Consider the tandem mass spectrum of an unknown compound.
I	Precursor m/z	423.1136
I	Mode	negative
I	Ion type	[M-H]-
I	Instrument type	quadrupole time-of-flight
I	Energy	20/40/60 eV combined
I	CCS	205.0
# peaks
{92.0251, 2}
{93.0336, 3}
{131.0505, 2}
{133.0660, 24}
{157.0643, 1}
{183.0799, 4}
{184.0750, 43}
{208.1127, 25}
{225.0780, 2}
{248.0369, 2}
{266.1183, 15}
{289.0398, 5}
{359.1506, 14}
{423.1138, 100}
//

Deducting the [M-H]- adduct from the precursor gives 423.1136 + 1.0073 = 424.1209 Da.
Taking C21H20N4O4S from the 242 candidates at 10 ppm (+0.8 ppm error, RDBE 14).
Consistent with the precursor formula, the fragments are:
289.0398 C12H9N4O3S-, loss of C9H10O
266.1183 C17H16NO2-, loss of C4H3N3O2S
133.0660 C9H9O-, loss of C12H10N4O3S
Structural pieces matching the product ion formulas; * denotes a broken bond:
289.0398 *CC(=O)Nc1ccc(S(=O)(=O)Nc2ncccn2)cc1
266.1183 *c1ccc(NC(=O)COc2ccc3c(c2)CCC3)cc1
133.0660 *Oc1ccc2c(c1)CCC2
Record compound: 2-(2,3-dihydro-1H-inden-5-yloxy)-N-{4-[(pyrimidin-2-yl)sulfamoyl]phenyl}acetamide [C21H20N4O4S] O=C(COc1ccc2c(c1)CCC2)Nc1ccc(S(=O)(=O)Nc2ncccn2)cc1
